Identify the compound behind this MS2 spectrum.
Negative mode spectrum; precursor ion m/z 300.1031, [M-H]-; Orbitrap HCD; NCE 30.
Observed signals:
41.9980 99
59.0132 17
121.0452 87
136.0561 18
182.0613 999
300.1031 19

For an [M-H]- ion, the uncharged species has mass 300.1031 + 1.0073 = 301.1104 Da.
Of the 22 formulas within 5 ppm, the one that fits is C17H16FNO3 (-3.5 ppm, RDBE 10).
Product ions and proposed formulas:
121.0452 C8H6F-, loss of C9H9NO3
41.9980 CNO-, loss of C16H15FO2; cyanate
Product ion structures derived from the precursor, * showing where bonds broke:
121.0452 *CC(*)c1cccc(F)c1
Note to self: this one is O=C(O)CC(NC(=O)Cc1ccccc1)c1cccc(F)c1, C17H16FNO3.
Other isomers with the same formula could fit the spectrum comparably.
